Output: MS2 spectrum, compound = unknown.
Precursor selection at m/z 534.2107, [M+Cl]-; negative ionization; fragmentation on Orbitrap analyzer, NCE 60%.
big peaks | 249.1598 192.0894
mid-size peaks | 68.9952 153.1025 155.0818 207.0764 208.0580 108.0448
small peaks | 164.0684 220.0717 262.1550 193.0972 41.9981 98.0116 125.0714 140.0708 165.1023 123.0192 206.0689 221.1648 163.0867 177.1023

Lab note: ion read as [M+Cl]-, so M = 534.2107 - 34.9694 = 499.2413 Da.
Candidates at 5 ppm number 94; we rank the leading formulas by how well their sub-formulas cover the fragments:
C23H32F3N5O4 +1.3 ppm, 100%
C24H28F3N9 -1.4 ppm, 96%
C21H34F5N5OS +1.8 ppm, 96%
Assigning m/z 41.9981 as CNO- works for C23H32F3N5O4; the same peak has no subformula in C24H28F3N9.
Top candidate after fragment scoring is C23H32F3N5O4 at +1.3 ppm with RDBE 9.
The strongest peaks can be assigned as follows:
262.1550 C14H20N3O2-, loss of C9H12ClF3N2O2
249.1598 C14H21N2O2-, loss of C9H11ClF3N3O2
108.0448 C6H6NO-, loss of C17H26ClF3N4O3
68.9952 CF3-, loss of C22H32ClN5O4
The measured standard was Nirmatrelvir (C23H32F3N5O4), SMILES CC(C)(C)C(NC(=O)C(F)(F)F)C(=O)N1CC2C(C1C(=O)NC(C#N)CC1CCNC1=O)C2(C)C.
